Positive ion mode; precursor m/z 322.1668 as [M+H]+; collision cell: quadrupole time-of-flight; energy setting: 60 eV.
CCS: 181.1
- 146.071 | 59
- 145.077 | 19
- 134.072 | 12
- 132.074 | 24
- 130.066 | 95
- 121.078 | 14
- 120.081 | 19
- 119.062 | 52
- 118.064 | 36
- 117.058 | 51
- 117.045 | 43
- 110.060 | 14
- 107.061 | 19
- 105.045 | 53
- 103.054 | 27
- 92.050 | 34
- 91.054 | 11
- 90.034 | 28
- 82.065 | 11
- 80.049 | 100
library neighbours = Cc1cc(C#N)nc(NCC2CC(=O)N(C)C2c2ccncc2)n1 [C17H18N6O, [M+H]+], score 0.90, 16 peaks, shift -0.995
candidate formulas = C10H21ClFN9 (+0.9 ppm), C18H19N5O (+1.8 ppm), C14H24FNO6 (+2.4 ppm), C16H24N3O2P (-3.4 ppm), C13H25FN3O3P (-7.0 ppm); 27 CHNOPSFCl formulas within 10 ppm
formula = C18H19N5O
precursor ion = C18H20N5O+
fragments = 146.071 C8H8N3+, 130.066 C9H8N+, 119.062 C7H7N2+, 105.045 C6H5N2+, 80.049 C5H6N+
smiles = Cc1ccc(C#N)c(NCC2CC(=O)N(C)C2c2ccncc2)n1
